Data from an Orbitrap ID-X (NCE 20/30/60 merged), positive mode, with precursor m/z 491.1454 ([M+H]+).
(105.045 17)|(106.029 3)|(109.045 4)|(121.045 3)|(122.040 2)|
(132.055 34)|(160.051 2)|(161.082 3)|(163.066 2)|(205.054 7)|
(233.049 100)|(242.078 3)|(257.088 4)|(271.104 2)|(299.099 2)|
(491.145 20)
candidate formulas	C11H23F5N8O6S (0.0 ppm), C20H27ClF4O7 (0.0 ppm), C14H29Cl2N8O5P (+1.2 ppm), C25H20F2N6OS (-1.3 ppm); 220 CHNOPSFCl formulas within 5 ppm
formula	C25H20F2N6OS
fragments	257.088 C15H11F2N2+, 233.049 C10H9N4OS+, 205.054 C9H9N4S+
diagnostic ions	109.045 = fluorobenzyl
groups	amide; thioether; benzene ring; pyridine; aryl fluoride
smiles	Cn1c(SCC(=O)N2N=C(c3ccc(F)cc3)CC2c2ccc(F)cc2)nnc1-c1ccncc1
